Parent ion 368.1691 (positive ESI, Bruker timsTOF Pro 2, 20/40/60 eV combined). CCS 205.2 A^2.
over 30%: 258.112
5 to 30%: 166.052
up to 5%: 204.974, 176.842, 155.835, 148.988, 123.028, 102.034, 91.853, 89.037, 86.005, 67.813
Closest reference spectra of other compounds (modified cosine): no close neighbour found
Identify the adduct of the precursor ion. [M+H]+
MONOISOTOPIC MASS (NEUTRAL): 367.1620
Best-fit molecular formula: C17H20F3N5O
Note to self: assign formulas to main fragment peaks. 258.112 C13H15F3NO+
What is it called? 4-[1-(1-cyclopropyl-1H-1,2,3,4-tetrazol-5-yl)ethyl]-2-[4-(trifluoromethyl)phenyl]morpholine
Structure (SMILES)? CC(c1nnnn1C1CC1)N1CCOC(c2ccc(C(F)(F)F)cc2)C1
